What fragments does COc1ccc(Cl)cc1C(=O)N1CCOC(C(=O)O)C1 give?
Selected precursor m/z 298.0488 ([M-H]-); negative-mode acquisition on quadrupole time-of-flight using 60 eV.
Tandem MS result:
110.9999;100 "C6H4Cl-",115.0299;12,126.9954;21 "C6H4ClO-"
